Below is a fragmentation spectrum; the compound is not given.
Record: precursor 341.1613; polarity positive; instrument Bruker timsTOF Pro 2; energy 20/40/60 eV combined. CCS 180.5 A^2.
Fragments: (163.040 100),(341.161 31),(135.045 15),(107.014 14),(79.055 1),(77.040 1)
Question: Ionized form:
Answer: [M+H]+
Question: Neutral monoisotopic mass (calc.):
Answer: 340.1535
Question: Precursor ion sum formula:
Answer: C18H21N4O3+
Question: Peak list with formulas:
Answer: 163.040 C9H7O3+, 135.045 C8H7O2+, 107.014 C6H3O2+
Question: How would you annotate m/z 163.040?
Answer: C9H7O3+
Question: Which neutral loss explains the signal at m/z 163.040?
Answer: C9H14N4
Question: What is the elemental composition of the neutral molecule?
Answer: C18H20N4O3
Question: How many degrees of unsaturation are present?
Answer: 11
Question: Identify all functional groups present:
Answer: amide, aniline nitrogen, benzene ring, piperidine
Question: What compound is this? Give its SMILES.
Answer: O=C(c1ccc2c(c1)OCCO2)N1CCC(Nc2cccnn2)CC1
Question: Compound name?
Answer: N-[1-(2,3-dihydro-1,4-benzodioxine-6-carbonyl)piperidin-4-yl]pyridazin-3-amine
